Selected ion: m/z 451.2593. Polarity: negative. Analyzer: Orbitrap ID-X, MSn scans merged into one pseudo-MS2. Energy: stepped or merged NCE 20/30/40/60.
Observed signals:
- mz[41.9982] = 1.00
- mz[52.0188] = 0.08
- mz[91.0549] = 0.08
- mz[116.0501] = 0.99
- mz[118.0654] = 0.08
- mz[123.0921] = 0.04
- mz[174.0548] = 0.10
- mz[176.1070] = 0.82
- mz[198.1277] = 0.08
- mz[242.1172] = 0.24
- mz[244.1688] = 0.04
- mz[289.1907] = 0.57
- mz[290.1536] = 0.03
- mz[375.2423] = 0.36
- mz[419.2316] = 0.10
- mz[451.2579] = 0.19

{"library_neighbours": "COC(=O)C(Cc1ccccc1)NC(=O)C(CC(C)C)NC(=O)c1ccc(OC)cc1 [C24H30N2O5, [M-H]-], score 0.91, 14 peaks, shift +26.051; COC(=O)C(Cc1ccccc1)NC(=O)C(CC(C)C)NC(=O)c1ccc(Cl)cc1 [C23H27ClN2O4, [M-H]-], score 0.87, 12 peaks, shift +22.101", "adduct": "[M-H]-", "neutral_mass": "452.2675", "candidate_formulas": "C22H37ClN6O2 (-0.2 ppm), C27H36N2O4 (-2.1 ppm), C22H39F3N2O2S (-4.1 ppm); 44 CHNOPSFCl formulas within 5 ppm", "formula": "C27H36N2O4", "fragments": "419.2316 C26H31N2O3-; 375.2423 C25H31N2O-; 289.1907 C17H25N2O2-; 242.1172 C15H16NO2-; 176.1070 C11H14NO-; 174.0548 C10H8NO2-; 116.0501 C8H6N-; 41.9982 CNO-", "diagnostic_ions": "41.9982 = cyanate", "smiles": "COC(=O)C(Cc1ccccc1)NC(=O)C(CC(C)C)NC(=O)c1ccc(C(C)(C)C)cc1"}
